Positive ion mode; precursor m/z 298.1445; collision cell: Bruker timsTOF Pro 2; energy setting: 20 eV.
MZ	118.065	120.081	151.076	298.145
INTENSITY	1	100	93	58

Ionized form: [M+H]+. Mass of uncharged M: 297.1365. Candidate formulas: C18H19NO3 (+2.5 ppm), C9H24N5O2PS (-5.4 ppm), C12H24ClNO5 (+9.8 ppm); 26 CHNOPSFCl formulas within 10 ppm. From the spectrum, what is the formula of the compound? C18H19NO3. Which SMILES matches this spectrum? COc1ccc(CC(=O)N2CCc3ccccc32)cc1OC. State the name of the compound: 1-(2,3-dihydro-1H-indol-1-yl)-2-(3,4-dimethoxyphenyl)ethan-1-one.
